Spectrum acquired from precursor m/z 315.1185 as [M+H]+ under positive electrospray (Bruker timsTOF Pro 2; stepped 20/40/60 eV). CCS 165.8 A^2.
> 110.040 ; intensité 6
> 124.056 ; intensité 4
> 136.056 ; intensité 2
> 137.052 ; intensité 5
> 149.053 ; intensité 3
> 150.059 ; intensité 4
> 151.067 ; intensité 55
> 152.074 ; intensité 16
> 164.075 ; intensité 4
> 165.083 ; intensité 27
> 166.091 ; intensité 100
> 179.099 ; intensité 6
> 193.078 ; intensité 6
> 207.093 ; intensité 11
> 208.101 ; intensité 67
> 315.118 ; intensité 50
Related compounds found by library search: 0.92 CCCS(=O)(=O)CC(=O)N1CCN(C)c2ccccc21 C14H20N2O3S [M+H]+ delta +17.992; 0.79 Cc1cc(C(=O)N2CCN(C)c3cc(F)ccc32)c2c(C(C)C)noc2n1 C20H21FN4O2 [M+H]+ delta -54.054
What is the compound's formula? C14H19FN2O3S
Formula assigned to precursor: C14H20FN2O3S+
Can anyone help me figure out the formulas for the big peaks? 207.093 C11H12FN2O+, 193.078 C10H10FN2O+, 179.099 C10H12FN2+, 166.091 C6H16NO2S+, 165.083 C9H10FN2+, 152.074 C5H14NO2S+, 151.067 C8H8FN2+, 110.040 C6H5FN+
Give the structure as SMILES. c1(F)ccc2c(c1)N(C)CCN2C(=O)CS(=O)(=O)CCC
Known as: 1-(6-fluoro-4-methyl-1,2,3,4-tetrahydroquinoxalin-1-yl)-2-(propane-1-sulfonyl)ethan-1-one
